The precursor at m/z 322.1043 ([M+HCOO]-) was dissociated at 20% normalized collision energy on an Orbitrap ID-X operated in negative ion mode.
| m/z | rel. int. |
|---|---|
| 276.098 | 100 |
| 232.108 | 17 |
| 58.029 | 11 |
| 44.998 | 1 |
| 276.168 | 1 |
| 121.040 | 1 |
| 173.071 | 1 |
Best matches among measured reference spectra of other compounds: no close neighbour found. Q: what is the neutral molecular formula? C13H15N3O4. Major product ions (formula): 276.098 C13H14N3O4-, 232.108 C12H14N3O2-, 58.029 C2H4NO-. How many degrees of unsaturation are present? 8. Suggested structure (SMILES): CC(=O)NC1CCN(C(=O)c2ccc(C(=O)O)nc2)C1.
